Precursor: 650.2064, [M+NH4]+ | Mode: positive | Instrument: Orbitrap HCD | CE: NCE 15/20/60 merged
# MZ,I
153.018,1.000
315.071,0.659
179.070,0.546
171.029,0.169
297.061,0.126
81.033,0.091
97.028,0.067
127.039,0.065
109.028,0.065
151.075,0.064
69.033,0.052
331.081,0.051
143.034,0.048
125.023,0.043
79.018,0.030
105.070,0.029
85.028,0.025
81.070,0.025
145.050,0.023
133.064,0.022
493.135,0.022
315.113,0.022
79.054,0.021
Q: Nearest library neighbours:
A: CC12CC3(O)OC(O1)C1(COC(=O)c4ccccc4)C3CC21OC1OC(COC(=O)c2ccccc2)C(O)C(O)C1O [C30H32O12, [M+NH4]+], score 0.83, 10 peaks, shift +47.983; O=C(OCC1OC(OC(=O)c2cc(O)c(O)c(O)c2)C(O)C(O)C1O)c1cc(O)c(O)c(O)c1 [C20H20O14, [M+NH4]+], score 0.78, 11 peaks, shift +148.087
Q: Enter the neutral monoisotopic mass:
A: 632.1741
Q: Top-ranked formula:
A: C30H32O15
Q: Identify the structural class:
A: Lipids and lipid-like molecules > Prenol lipids
Q: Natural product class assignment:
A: Terpenoids; Monoterpenoids
Q: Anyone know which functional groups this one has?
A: ester; phenol; alcohol; glycoside; benzene ring
Q: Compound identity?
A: galloylpaeoniflorin
Q: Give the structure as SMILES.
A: CC12CC3(O)OC(O1)C1(COC(=O)c4ccccc4)C3CC21OC1OC(COC(=O)c2cc(O)c(O)c(O)c2)C(O)C(O)C1O
Q: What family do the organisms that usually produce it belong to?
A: Paeoniaceae
